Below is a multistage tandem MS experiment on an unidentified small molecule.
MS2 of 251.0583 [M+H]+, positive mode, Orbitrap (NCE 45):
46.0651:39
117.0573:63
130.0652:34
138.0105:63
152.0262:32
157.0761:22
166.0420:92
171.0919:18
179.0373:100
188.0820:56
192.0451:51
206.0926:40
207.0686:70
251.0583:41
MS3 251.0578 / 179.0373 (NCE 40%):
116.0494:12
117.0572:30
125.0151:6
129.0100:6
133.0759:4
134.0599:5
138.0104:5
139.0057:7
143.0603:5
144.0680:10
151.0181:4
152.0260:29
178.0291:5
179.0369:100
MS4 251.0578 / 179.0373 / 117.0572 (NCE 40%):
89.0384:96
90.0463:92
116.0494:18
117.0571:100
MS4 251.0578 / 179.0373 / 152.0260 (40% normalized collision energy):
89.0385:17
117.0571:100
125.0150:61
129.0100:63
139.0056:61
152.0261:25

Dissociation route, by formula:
C12H12ClN2O2+, minus C3H4O2 gives C9H8ClN2+, minus CHN gives C8H7ClN+
1. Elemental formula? C12H11ClN2O2
2. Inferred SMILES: CCc1c(C(=O)O)cnn1-c1ccccc1Cl
